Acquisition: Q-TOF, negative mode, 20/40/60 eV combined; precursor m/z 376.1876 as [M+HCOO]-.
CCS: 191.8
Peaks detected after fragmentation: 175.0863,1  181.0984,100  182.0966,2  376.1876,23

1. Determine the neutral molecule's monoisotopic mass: 331.1896
2. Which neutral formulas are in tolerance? C18H25N3O3 (-0.6 ppm), C9H27FN7O3P (-0.9 ppm), C15H29ClF3NO (+1.3 ppm), C17H30ClNO3 (-6.1 ppm); 23 CHNOPSFCl formulas within 10 ppm
3. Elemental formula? C18H25N3O3
4. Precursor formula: C19H26N3O5-
5. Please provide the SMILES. O=C(NCC(=O)N1CC(CO)c2ccccc21)NC1CCCCC1
